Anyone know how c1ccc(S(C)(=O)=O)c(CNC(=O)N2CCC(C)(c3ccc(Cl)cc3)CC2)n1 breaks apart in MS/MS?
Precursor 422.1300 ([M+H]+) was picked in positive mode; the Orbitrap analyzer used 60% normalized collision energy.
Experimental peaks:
- big peaks (over 30%): 170.0271
- mid-size peaks (5 to 30%): 213.0331 210.1046 151.0310 126.0549 98.0964
- small peaks (up to 5%): 194.0732 165.0467 125.0153 80.0495 56.0495
